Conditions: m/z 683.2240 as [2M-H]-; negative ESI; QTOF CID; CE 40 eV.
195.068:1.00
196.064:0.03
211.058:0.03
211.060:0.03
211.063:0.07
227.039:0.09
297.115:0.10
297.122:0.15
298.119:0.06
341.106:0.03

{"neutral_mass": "342.1150", "formula": "C17H18N4O2S", "precursor_ion": "C34H35N8O4S2-", "fragments": "195.068 C11H7N4-", "smiles": "CCCCC(Sc1ccc2nnc(-c3ccccc3)n2n1)C(=O)O"}
